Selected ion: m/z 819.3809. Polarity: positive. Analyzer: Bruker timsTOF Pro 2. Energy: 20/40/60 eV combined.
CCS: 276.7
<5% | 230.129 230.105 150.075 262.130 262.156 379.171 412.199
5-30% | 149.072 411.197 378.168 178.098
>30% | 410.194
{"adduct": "[2M+H]+", "formula": "C20H23N7O3", "smiles": "c1cnc(-c2noc(C3(OC)CCN(C(=O)c4[nH]nc5c4CCCC5)CC3)n2)cn1"}
